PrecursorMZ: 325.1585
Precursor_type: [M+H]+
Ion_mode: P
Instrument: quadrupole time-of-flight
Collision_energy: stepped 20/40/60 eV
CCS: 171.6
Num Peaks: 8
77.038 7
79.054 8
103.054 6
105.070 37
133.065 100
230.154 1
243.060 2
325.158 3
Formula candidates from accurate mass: C16H24N2O3S (+1.4 ppm), C13H25FN2O4S (-2.1 ppm), C11H19F3N6O2 (-2.9 ppm), C12H24N2O8 (-6.3 ppm); 40 CHNOPSFCl formulas within 10 ppm
Determine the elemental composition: C16H24N2O3S
Identify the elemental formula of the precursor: C16H25N2O3S+
Double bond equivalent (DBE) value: 6
Enter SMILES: Cc1ccc(C(=O)N2CCCCC2CNS(C)(=O)=O)c(C)c1
What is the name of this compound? N-{[1-(2,4-dimethylbenzoyl)piperidin-2-yl]methyl}methanesulfonamide
